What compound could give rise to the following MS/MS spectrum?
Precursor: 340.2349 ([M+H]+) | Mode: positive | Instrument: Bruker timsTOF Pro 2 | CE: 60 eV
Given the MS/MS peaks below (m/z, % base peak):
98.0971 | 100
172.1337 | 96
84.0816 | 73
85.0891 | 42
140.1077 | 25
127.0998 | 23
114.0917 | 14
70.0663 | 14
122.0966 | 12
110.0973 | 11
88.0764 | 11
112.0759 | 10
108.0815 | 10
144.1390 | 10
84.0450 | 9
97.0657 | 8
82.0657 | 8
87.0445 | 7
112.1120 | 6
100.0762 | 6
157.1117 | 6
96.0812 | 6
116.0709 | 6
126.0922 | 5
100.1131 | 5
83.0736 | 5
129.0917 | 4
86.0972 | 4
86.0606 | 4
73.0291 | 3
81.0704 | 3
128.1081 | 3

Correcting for [M+H]+, the parent compound comes out at 340.2349 - 1.0073 = 339.2276 Da.
Accurate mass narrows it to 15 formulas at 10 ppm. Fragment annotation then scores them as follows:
C16H29N5O3 +1.7 ppm, 100%
C10H30N9O2P +4.8 ppm, 96%
C14H26FN9 -5.6 ppm, 94%
C14H28F3N5O +8.9 ppm, 94%
Best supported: C16H29N5O3, mass error +1.7 ppm, RDBE 5.
Which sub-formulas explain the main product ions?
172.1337 C9H18NO2+, loss of C7H12N4O
140.1077 C8H14NO+, loss of C8H16N4O2
98.0971 C6H12N+, loss of C10H18N4O3
85.0891 C5H11N+, loss of C11H19N4O3
84.0816 C5H10N+, loss of C11H20N4O3
Each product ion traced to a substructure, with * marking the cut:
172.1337 *CN1CC(COC)OC(C)(C)C1
140.1077 *CC1CN(C*)CC(C)(C)O1
Candidate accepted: O(C)CC1CN(Cc2nnnn2CC2CCOCC2)CC(C)(C)O1, C16H29N5O3.
Isomers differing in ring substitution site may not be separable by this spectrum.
